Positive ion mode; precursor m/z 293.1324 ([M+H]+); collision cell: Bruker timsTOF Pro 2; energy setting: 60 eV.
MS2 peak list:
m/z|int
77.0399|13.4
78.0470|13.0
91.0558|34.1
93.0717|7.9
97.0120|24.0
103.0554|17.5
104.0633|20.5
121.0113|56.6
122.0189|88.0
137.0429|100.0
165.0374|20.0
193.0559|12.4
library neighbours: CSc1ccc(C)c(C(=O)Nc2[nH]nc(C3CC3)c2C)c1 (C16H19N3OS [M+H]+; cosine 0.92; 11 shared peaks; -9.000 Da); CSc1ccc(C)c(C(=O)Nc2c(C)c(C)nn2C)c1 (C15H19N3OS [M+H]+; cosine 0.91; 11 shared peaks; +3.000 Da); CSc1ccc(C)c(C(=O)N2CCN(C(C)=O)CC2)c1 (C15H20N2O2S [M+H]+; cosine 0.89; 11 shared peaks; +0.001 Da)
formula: C15H20N2O2S
precursor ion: C15H21N2O2S+
fragments: 165.0374 C9H9OS+; 137.0429 C8H9S+; 122.0189 C7H6S+; 121.0113 C7H5S+; 91.0558 C7H7+
groups: amide, lactam, thioether, benzene ring, piperazine
smiles: CCC1C(=O)NCCN1C(=O)c1cc(SC)ccc1C
